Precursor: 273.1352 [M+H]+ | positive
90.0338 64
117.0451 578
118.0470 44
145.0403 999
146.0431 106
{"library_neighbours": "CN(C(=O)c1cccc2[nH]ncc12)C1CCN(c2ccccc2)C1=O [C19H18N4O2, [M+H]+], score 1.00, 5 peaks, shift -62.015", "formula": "C14H16N4O2", "fragments": "145.0403 C8H5N2O+; 117.0451 C7H5N2+", "groups": "amide; benzene ring; pyrrolidine; imidazole", "smiles": "CC(=O)NC1CCN(C(=O)c2ccc3nc[nH]c3c2)C1", "instrument": "Bruker timsTOF Pro 2", "collision_energy": "40 eV", "ccs": "162.6"}
